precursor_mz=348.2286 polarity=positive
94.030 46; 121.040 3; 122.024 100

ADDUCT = [M+H]+
FORMULA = C19H29N3O3
FRAGMENTS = 122.024 C6H4NO2+; 121.040 C6H5N2O+; 94.030 C5H4NO+
GROUPS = amide; alcohol; tertiary amine; pyridine; piperazine
SMILES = C(C)(C)COc1ncccc1C(=O)N1CCN(C2CCCC2O)CC1
INSTRUMENT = Bruker timsTOF Pro 2
COLLISION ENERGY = 60 eV
CCS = 185.9
